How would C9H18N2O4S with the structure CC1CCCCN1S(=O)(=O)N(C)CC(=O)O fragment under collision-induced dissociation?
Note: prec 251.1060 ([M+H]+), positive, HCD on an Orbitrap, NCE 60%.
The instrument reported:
42.0337(0.06)
44.0493(1.00)
55.0540(0.29)
56.0493(0.18)
61.0104(0.07)
69.0696(0.06)
70.0648(0.14)
79.0209(0.04)
79.0539(0.04)
81.0696(0.05)
84.0805(0.45)
89.0383(0.04)
96.0804(0.07)
97.0073(0.03)
98.0961(0.35)
108.0110(0.08)
124.0060(0.12)
